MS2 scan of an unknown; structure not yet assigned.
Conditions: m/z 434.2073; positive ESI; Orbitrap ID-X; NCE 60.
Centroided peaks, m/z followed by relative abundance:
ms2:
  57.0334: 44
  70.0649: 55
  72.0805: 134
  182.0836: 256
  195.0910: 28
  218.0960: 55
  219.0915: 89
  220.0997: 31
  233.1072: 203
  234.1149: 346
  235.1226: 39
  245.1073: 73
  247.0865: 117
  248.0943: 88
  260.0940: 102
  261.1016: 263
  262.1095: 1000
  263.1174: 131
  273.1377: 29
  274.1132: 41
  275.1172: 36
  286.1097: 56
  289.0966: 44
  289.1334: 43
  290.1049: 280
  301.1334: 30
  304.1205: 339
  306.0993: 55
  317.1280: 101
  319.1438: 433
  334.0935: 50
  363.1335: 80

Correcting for [M+H]+, the parent compound comes out at 434.2073 - 1.0073 = 433.2000 Da.
Only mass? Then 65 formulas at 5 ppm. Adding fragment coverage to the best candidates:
C25H27N3O4 -0.3 ppm, 99%
C18H32F4NO4P -1.1 ppm, 81%
C19H28N7O3P +2.1 ppm, 85%
The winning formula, C25H27N3O4, shows a -0.3 ppm deviation and RDBE 14.
Breaking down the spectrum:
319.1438 C20H19N2O2+, loss of C5H9NO2
304.1205 C19H16N2O2+, loss of C6H12NO2
290.1049 C18H14N2O2+, loss of C7H14NO2
262.1095 C17H14N2O+, loss of C8H14NO3
261.1016 C17H13N2O+, loss of C8H15NO3
234.1149 C16H14N2+, loss of C9H14NO4
233.1072 C16H13N2+, loss of C9H15NO4
182.0836 C12H10N2+, loss of C13H18NO4
72.0805 C4H10N+, loss of C21H18N2O4
Suggested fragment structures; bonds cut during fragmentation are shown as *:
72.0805 *CNC(C)C
Answer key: Belotecan (C25H27N3O4); SMILES CCC1(O)C(=O)OCc2c1cc1n(c2=O)Cc2c-1nc1ccccc1c2CCNC(C)C
